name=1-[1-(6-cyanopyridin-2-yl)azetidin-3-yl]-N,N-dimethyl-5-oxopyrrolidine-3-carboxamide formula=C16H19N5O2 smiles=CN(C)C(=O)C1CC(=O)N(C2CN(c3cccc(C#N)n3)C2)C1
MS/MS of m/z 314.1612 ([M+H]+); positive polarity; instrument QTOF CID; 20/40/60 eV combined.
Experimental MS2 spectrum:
72.0450 / 9; 100.0761 / 4; 103.0296 / 35; 104.0499 / 5; 105.0452 / 4; 128.0712 / 5; 131.0608 / 12; 132.0564 / 27; 140.0711 / 23; 154.0868 / 18; 157.0635 / 7; 157.0979 / 4; 158.0718 / 98; 166.0867 / 6; 170.0718 / 11; 183.1132 / 11; 187.0980 / 7; 195.1134 / 6; 296.1514 / 6; 314.1615 / 100
